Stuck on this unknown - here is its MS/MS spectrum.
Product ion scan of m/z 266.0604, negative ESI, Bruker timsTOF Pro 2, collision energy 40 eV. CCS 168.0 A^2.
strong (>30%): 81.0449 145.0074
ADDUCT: [M-H]-
FORMULA: C11H13N3O3S
SMILES: Cc1cccc(NS(=O)(=O)c2cnn(C)c2)c1O
